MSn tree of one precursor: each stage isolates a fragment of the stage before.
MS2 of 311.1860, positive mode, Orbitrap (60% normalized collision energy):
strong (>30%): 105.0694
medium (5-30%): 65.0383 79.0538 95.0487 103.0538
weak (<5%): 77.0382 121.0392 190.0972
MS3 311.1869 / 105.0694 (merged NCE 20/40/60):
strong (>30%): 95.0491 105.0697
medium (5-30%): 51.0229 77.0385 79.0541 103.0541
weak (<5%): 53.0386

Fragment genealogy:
C18H23N4O+, minus C10H14N4O gives C8H9+
PRECURSOR_TYPE:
[M+H]+
Based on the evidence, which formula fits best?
C18H22N4O
Annotation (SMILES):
Cc1nnccc1C(=O)N1CCN(CCc2ccccc2)CC1
